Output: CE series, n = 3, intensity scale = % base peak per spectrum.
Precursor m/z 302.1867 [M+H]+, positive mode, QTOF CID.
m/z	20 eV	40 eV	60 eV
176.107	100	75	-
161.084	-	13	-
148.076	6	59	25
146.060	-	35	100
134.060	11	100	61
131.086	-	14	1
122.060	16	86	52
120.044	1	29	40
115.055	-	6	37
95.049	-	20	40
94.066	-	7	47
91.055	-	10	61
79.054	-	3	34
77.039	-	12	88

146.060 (C9H8NO+) becomes the base peak at high energy, while 176.107 (C11H14NO+) holds that role at low energy.
{"fragments": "176.107 C11H14NO+; 161.084 C10H11NO+; 148.076 C9H10NO+; 146.060 C9H8NO+; 134.060 C8H8NO+; 131.086 C10H11+; 122.060 C7H8NO+; 120.044 C7H6NO+", "formula": "C17H23N3O2", "smiles": "CC(C)Cc1noc(CNc2ccccc2OCC2CC2)n1", "name": "2-(cyclopropylmethoxy)-N-{[3-(2-methylpropyl)-1,2,4-oxadiazol-5-yl]methyl}aniline"}
